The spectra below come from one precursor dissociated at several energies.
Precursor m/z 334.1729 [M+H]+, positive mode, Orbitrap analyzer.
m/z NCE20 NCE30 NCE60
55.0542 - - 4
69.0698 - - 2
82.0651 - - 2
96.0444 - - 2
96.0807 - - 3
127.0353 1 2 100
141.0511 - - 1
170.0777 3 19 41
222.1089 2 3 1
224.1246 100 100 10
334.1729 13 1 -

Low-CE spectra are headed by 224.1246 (C13H16F2N+); high-CE spectra are headed by 127.0353 (C7H5F2+).
1. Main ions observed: 224.1246 C13H16F2N+, 170.0777 C9H10F2N+, 127.0353 C7H5F2+
2. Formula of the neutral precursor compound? C18H21F2N3O
3. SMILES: Cc1cnc(OCC2CCCN(Cc3cc(F)cc(F)c3)C2)nc1
